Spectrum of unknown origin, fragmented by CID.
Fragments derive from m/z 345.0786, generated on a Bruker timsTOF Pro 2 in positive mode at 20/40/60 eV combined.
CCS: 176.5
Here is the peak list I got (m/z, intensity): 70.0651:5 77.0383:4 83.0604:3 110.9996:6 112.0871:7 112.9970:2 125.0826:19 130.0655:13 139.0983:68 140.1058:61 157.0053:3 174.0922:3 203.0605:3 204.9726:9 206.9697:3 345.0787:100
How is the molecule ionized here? [M+H]+. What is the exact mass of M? 344.0710. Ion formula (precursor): C13H18ClN4O3S+. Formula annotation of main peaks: 204.9726 C7H6ClO3S+; 139.0983 C6H11N4+; 125.0826 C5H9N4+; 112.0871 C5H10N3+; 110.9996 C6H4Cl+; 77.0383 C6H5+. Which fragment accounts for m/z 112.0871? C5H10N3+. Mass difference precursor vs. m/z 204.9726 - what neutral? C6H12N4. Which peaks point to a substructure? 77.0383 = phenyl. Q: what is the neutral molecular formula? C13H17ClN4O3S. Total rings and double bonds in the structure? 7. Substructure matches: methoxy; aniline nitrogen; sulfonamide; benzene ring; aryl chloride. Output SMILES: COc1cc(Cl)ccc1S(=O)(=O)Nc1nc(C(C)C)nn1C.
